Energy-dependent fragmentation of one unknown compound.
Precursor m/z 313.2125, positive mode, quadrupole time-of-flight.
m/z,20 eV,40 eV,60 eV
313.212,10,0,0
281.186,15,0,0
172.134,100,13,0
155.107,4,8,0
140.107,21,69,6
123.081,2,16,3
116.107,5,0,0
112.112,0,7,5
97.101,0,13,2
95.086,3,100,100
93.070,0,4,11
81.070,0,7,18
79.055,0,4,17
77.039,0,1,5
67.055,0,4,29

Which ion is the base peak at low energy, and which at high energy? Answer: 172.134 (C9H18NO2+) and 95.086 (C7H11+), respectively.
Adduct: [M+H]+
Formula: C16H28N2O4
Smiles: COC(=O)C1CCCCCC1NC(=O)NC1CCC(O)CC1
